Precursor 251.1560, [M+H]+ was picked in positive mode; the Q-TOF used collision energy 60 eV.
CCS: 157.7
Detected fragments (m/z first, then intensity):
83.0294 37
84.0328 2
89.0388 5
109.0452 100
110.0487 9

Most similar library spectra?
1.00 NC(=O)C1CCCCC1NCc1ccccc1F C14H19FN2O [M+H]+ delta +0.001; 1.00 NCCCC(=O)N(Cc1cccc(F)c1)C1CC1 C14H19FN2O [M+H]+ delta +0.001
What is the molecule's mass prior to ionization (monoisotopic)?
250.1481
Which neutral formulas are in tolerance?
C14H19FN2O (+2.3 ppm), C13H24ClFO (-5.0 ppm), C14H22N2S (-6.6 ppm); 9 CHNOPSFCl formulas within 10 ppm
Molecular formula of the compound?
C14H19FN2O
Are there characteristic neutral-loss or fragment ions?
109.0452 = fluorobenzyl
Proposed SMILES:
NC(=O)C1(NCc2ccc(F)cc2)CCCCC1
